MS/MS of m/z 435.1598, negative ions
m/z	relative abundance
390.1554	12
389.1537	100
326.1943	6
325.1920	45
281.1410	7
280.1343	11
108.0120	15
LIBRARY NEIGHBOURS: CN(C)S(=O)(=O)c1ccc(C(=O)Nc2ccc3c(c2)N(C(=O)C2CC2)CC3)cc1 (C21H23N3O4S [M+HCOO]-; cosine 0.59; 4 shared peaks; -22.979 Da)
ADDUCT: [M+HCOO]-
CANDIDATE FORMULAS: C20H26N2O4S (+0.7 ppm), C17H30ClF3O2S (+2.3 ppm), C13H26ClF3N6S (+9.1 ppm); 118 CHNOPSFCl formulas within 10 ppm
FORMULA: C20H26N2O4S
FRAGMENTS: 389.1537 C20H25N2O4S-, 280.1343 C18H18NO2-, 108.0120 C2H6NO2S-
GROUPS: amide; sulfonamide; benzene ring; furan
SMILES: Cc1cccc(C2(NC(=O)c3cc(S(=O)(=O)N(C)C)oc3C)CCCC2)c1
INSTRUMENT: Bruker timsTOF Pro 2
COLLISION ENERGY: 20 eV
CCS: 204.1
